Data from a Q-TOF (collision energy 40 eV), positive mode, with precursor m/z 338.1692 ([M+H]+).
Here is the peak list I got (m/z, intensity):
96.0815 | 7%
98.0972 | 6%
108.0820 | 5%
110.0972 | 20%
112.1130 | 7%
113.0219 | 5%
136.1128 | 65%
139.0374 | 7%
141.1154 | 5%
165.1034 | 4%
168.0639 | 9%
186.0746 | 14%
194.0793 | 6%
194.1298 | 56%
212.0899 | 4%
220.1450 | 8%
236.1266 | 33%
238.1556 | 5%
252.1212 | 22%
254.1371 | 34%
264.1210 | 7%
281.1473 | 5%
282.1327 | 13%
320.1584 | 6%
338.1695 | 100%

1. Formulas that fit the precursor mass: C15H26F2NO3P (+0.3 ppm), C17H24FN3OS (-1.4 ppm), C11H23F4N3O4 (-1.6 ppm), C14H22F3N3O3 (+1.8 ppm), C19H25ClFNO (+3.1 ppm); 37 CHNOPSFCl formulas within 10 ppm
2. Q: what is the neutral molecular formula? C14H22F3N3O3
3. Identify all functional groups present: alcohol, tertiary amine, piperidine, trifluoromethyl
4. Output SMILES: Cc1noc(C2(C)CCN(CC(O)COCC(F)(F)F)CC2)n1
